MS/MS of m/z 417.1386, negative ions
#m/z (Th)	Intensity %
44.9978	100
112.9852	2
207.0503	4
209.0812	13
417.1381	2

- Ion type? [M+HCOO]-
- what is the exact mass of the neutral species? 372.1420
- Proposed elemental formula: C17H24O9
- Biosynthetic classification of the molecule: Terpenoids / Monoterpenoids
- What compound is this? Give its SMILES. COc1cc(C=CCO)cc(OC)c1OC1OC(CO)C(O)C(O)C1O
- Proposed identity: Syringin
- Which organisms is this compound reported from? Eleutherococcus senticosus, Viscum album, Magnolia obovata, among others
- Instrument: Orbitrap ID-X
- Energy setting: NCE 15
